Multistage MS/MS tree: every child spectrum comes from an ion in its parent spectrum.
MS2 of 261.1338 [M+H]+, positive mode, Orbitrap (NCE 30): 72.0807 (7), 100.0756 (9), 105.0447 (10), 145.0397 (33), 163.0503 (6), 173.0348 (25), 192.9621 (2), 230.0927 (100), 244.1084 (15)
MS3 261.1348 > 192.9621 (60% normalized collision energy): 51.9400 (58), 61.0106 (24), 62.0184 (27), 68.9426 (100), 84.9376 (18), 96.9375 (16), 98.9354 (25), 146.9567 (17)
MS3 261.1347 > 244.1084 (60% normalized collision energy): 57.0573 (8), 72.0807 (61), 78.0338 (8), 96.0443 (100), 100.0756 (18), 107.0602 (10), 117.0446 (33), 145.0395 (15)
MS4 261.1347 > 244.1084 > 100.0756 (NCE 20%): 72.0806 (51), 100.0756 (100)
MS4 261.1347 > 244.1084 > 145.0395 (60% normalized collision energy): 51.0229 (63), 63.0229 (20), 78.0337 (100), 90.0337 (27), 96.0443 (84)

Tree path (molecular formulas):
C13H17N4O2+ -(H3N)-> C13H14N3O2+ -(C8H4N2O)-> C5H10NO+
C13H17N4O2+ -(H3N)-> C13H14N3O2+ -(C5H9NO)-> C8H5N2O+
FORMULA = C13H16N4O2
SMILES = CNC(C)CNC(=O)c1cc(-c2ccccn2)no1
